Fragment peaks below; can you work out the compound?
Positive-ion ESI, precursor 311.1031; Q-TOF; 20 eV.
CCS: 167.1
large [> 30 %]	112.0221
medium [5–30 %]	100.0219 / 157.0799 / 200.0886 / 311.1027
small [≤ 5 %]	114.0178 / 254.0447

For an [M+H]+ ion, the uncharged species has mass 311.1031 - 1.0073 = 310.0958 Da.
There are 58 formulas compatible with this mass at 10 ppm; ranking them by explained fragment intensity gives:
C10H14N8O2S -0.7 ppm, 100%
C15H16F2N2OS +2.2 ppm, 100%
C9H18N4O6S +3.6 ppm, 100%
C12H14F4N2O3 +5.7 ppm, 100%
C11H16F2N2O6 -5.9 ppm, 99%
Fragment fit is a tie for C15H16F2N2OS and C10H14N8O2S. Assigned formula C15H16F2N2OS (+2.2 ppm, RDBE 8).
Explained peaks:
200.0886 C10H12F2NO+, loss of C5H5NS
157.0799 C7H13N2S+, loss of C8H4F2O
112.0221 C5H6NS+, loss of C10H11F2NO
100.0219 C4H6NS+, loss of C11H11F2NO
Hence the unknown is CCN(CCc1nccs1)C(=O)Cc1ccc(F)c(F)c1, corresponding to C15H16F2N2OS.
